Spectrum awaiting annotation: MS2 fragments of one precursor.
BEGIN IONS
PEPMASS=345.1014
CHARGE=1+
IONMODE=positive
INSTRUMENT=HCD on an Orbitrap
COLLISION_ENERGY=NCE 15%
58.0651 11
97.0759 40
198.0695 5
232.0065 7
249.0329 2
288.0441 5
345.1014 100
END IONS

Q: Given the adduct [M+H]+, what is the neutral mass? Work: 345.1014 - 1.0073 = 344.0941 Da.
Mass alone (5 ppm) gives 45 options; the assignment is C16H16N4O3S, error -0.5 ppm, RDBE 11.
Annotated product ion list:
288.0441 C13H10N3O3S+, loss of C3H7N
58.0651 C3H8N+, loss of C13H9N3O3S
Fragmentation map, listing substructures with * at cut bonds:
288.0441 *Cc1noc(-c2cnc(-c3ccc4c(c3)OCO4)s2)n1
58.0651 *C(C)NC
Hence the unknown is CNC(C)Cc1noc(-c2cnc(-c3ccc4c(c3)OCO4)s2)n1, corresponding to C16H16N4O3S.
